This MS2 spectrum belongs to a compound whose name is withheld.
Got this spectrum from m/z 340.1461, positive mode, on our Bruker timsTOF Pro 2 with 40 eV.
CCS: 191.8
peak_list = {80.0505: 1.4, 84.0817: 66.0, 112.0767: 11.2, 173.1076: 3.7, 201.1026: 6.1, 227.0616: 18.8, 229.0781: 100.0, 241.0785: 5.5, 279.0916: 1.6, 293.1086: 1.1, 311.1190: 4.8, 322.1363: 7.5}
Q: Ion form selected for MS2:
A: [M+H]+
Q: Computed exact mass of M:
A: 339.1383
Q: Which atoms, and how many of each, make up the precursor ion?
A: C19H19FN3O2+
Q: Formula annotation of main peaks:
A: 322.1363 C19H17FN3O+; 229.0781 C13H10FN2O+; 227.0616 C13H8FN2O+; 112.0767 C6H10NO+; 84.0817 C5H10N+
Q: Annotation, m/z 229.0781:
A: C13H10FN2O+
Q: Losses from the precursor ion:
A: H2O (water) to 322.1363
Q: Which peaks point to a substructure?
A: 84.0817 = tetrahydropyridinium (piperidine type)
Q: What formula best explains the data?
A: C19H18FN3O2
Q: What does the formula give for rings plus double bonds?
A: 12
Q: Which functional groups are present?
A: amide; secondary amine; benzene ring; piperidine; aryl fluoride
Q: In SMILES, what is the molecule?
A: O=C(Nc1ccc2nc(-c3ccc(F)cc3)oc2c1)C1CCCNC1
